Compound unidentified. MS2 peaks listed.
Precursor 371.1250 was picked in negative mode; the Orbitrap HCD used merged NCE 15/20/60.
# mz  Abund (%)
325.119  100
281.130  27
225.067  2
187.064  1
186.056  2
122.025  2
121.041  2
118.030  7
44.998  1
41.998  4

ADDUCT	[M+HCOO]-
FORMULA	C18H18N2O4
SMILES	c1cnc(C(=O)NC(c2ccc(OC)cc2)C2CC2)cc1C(=O)O
